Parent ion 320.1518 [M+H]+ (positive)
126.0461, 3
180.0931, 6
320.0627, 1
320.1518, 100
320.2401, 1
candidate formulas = C15H18FN5O2 (+0.2 ppm), C14H25NO5S (-2.6 ppm), C10H19ClFN9 (+2.9 ppm), C10H18F5N5O (+4.3 ppm); 16 CHNOPSFCl formulas within 5 ppm
formula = C15H18FN5O2
groups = imide, urea, piperidine, pyrimidine, aryl fluoride
smiles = C1(=O)CN(C2CCN(c3ncncc3F)CC2)C(=O)N1C1CC1
instrument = Orbitrap ID-X
collision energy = 20% (normalized)
